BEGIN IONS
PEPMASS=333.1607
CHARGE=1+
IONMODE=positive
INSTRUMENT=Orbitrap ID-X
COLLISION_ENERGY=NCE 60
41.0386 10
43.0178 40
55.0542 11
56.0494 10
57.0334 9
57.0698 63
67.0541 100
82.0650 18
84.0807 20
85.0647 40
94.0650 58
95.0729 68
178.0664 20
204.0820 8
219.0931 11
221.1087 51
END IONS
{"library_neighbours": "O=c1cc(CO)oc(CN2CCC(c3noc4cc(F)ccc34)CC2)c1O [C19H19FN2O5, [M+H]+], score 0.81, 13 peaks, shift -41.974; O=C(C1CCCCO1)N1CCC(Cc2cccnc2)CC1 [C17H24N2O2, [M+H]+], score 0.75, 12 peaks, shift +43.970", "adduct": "[M+H]+", "candidate_formulas": "C18H21FN2O3 (-0.6 ppm), C12H27Cl2FN4O (-3.5 ppm), C11H18F2N8O2 (+4.1 ppm); 25 CHNOPSFCl formulas within 5 ppm", "formula": "C18H21FN2O3", "diagnostic_ions": "84.0807 = tetrahydropyridinium (piperidine type), 57.0698 = butyl cation", "smiles": "O=C(C1CCCOC1)N1CCC(c2noc3cc(F)ccc23)CC1", "name": "6-fluoro-3-[1-(oxane-3-carbonyl)piperidin-4-yl]-1,2-benzoxazole"}
